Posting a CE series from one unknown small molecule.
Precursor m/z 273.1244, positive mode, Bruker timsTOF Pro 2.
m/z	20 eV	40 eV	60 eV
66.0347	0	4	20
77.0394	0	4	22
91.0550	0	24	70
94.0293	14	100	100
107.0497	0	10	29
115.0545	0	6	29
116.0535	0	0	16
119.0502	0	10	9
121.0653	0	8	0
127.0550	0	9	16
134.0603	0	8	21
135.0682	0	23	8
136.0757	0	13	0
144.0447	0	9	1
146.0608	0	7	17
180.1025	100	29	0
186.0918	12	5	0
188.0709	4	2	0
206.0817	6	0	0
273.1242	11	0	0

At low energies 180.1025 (C10H14NO2+) dominates the spectrum; 94.0293 (C5H4NO+) does so at high energies.
Q: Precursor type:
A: [M+H]+
Q: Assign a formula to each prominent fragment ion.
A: 180.1025 C10H14NO2+; 146.0608 C9H8NO+; 136.0757 C8H10NO+; 135.0682 C8H9NO+; 134.0603 C8H8NO+; 127.0550 C10H7+; 115.0545 C9H7+; 107.0497 C7H7O+
Q: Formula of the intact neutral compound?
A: C15H16N2O3
Q: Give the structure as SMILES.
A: O=C(c1ccc[nH]1)N1CCOC(c2cccc(O)c2)C1
